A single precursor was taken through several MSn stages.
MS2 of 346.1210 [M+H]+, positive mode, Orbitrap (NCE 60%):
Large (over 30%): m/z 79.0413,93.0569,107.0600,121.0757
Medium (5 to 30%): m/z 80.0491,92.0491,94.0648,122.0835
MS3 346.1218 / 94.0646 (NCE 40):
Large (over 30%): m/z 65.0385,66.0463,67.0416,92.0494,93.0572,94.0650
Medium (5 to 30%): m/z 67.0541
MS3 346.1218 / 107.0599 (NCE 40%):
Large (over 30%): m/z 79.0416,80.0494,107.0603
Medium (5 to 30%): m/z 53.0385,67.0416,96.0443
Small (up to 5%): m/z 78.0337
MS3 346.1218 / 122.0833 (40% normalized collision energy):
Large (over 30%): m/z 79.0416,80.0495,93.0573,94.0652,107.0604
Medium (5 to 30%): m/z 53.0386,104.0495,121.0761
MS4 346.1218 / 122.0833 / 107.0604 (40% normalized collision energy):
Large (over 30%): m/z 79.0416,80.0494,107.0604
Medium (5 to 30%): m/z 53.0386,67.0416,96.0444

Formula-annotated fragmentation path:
C17H20N3O3S+, minus C11H12N2O3S gives C6H8N+
C17H20N3O3S+, minus C11H13NO3S gives C6H7N2+
C17H20N3O3S+, minus C10H10NO3S gives C7H10N2+, minus CH3 gives C6H7N2+
1. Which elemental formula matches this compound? C17H19N3O3S
2. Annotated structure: CN(Cc1cccnc1)S(=O)(=O)c1ccc2c(c1)CCCC(=O)N2
